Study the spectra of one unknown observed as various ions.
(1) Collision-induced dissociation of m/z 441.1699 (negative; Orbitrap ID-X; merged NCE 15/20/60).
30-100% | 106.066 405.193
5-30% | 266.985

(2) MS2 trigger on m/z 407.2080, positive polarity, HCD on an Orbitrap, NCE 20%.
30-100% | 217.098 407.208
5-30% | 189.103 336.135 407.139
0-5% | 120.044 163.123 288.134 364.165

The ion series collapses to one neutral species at 406.2005 from 441.1699 as [M+Cl]-, 406.2007 from 407.2080 as [M+H]+.
Q: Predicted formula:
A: C23H26N4O3
Q: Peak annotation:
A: from the [M+Cl]- precursor, 405.193 C23H25N4O3-, 106.066 C7H8N-
Q: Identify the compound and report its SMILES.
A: c1cc(C(=O)N2CCCC2)ccc1NC(=O)C(=O)N1CCN(c2ccccc2)CC1
